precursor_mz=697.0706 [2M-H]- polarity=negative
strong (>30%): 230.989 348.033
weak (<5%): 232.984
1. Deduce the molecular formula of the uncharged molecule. C13H16ClNO6S
2. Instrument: Bruker timsTOF Pro 2
3. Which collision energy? 40 eV
4. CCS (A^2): 236.6
